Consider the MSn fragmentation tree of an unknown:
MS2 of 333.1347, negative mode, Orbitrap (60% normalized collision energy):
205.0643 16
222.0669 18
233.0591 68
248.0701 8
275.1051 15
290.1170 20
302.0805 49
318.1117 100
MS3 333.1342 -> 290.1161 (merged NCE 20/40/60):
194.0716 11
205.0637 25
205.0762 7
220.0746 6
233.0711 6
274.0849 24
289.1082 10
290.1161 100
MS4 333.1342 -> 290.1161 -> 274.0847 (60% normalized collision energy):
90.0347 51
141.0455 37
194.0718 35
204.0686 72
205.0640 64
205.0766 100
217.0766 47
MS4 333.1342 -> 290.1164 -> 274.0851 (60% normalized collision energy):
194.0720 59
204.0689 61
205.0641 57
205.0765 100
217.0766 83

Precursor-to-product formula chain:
C19H17N4O2- -(C2H3O)-> C17H14N4O- -(CH4)-> C16H10N4O-
ADDUCT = [M-H]-
FORMULA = C19H18N4O2
CLASS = Benzimidazoles / Phenylbenzimidazoles
SMILES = COc1ccc(-c2nc3ccc(C4=NNC(=O)CC4C)cc3[nH]2)cc1
NAME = pimobendan
